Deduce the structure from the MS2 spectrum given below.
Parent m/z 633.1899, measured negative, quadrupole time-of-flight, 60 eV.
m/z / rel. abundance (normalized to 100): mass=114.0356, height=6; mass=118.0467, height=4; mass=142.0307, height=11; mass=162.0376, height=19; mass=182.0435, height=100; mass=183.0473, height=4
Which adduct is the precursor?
[2M-H]-
Give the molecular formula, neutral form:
C13H14F3N3O3
Connectivity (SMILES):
Cc1cnccc1NC(=O)N1CC(C(=O)O)C(C(F)(F)F)C1
What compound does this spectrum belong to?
(3S,4S)-1-[(3-methylpyridin-4-yl)carbamoyl]-4-(trifluoromethyl)pyrrolidine-3-carboxylic acid
